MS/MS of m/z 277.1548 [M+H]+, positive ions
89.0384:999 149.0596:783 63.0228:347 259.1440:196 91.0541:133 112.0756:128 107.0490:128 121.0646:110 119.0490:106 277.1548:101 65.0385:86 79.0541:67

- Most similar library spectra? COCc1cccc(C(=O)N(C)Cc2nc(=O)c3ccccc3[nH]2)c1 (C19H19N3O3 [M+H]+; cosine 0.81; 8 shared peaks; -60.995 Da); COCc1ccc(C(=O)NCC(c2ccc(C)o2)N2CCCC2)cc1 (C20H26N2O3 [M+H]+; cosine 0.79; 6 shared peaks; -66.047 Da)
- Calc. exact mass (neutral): 276.1474
- Neutral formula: C15H20N2O3
- Formula, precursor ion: C15H21N2O3+
- What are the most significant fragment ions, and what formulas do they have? 259.1440 C15H19N2O2+, 149.0596 C9H9O2+, 91.0541 C7H7+, 89.0384 C7H5+, 63.0228 C5H3+
- From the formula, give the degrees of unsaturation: 7
- Deduced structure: COCc1cccc(C(=O)NC2CCCN(C)C2=O)c1
- Instrument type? Orbitrap ID-X, MSn scans merged into one pseudo-MS2
- Collision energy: NCE 20/30/40/60 merged
